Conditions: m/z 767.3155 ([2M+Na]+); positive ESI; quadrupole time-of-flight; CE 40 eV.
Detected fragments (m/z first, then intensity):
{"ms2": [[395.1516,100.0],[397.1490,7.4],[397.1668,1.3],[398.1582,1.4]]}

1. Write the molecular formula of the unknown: C19H24N4O2S
